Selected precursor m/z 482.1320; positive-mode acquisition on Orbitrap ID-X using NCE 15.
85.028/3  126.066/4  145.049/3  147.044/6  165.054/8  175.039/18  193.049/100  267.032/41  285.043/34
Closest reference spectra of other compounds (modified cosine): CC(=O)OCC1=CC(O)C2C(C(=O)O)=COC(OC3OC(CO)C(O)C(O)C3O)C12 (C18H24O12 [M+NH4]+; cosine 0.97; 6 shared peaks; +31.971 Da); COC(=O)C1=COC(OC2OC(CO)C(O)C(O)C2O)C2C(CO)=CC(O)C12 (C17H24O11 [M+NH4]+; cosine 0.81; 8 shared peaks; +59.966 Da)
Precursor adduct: [M+NH4]+
Write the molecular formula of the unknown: C18H24O12S
Best-matching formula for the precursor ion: C18H28NO12S+
Which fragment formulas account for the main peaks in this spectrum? 285.043 C12H13O6S+; 267.032 C12H11O5S+; 193.049 C10H9O4+; 175.039 C10H7O3+; 165.054 C9H9O3+; 147.044 C9H7O2+; 145.049 C6H9O4+
Predicted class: Lipids and lipid-like molecules / Prenol lipids
From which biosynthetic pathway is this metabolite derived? Terpenoids; Monoterpenoids; Iridoids monoterpenoids
Can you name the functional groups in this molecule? carboxylic acid; alcohol; thioether; glycoside
Deduced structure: CSC(=O)OCC1=CC(O)C2C(C(=O)O)=COC(OC3OC(CO)C(O)C(O)C3O)C12
Proper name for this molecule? paederosidic acid
Natural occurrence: Paederia scandens, Paederia foetida, Saprosma scortechinii
